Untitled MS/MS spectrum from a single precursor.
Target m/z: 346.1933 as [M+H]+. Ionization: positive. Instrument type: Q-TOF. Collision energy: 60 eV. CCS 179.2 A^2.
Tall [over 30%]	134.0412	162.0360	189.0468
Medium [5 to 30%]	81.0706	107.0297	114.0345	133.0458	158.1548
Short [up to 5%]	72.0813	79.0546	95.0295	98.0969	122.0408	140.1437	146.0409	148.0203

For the [M+H]+ case the neutral comes to 346.1933 - 1.0073 = 345.1860 Da.
Only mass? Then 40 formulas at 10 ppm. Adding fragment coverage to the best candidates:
C10H26F2N7O2P +1.9 ppm, 53%
C19H24FN3O2 +2.2 ppm, 100%
C14H27N5O3S +7.4 ppm, 71%
Under C19H24FN3O2, m/z 95.0295 reads as C6H4F+; under C14H27N5O3S it has no valid formula.
C19H24FN3O2 accounts for the largest share of fragment intensity and is selected (+2.2 ppm, RDBE 9).
Major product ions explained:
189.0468 C10H6FN2O+, loss of C9H19NO
158.1548 C9H20NO+, loss of C10H5FN2O
146.0409 C9H5FN+, loss of C10H20N2O2
98.0969 C6H12N+, loss of C13H13FN2O2
81.0706 C6H9+, loss of C13H16FN3O2
Structural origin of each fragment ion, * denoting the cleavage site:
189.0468 *C(=O)c1c[nH]nc1-c1ccccc1F
158.1548 *N(CCC)CC1CCCCO1
Formula C19H24FN3O2 - structure CCCN(CC1CCCCO1)C(=O)c1c[nH]nc1-c1ccccc1F.
